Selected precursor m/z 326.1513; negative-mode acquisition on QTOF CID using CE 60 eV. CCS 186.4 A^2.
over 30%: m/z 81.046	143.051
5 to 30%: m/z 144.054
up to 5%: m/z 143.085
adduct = [M-H]-
neutral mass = 327.1583
formula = C18H21N3O3
fragments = 143.051 C10H7O-; 81.046 C4H5N2-
groups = carboxylic acid; amide; benzene ring; pyrazole
smiles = c12ccccc1CCCC2CC(=O)NC(C(=O)O)c1ccnn1C
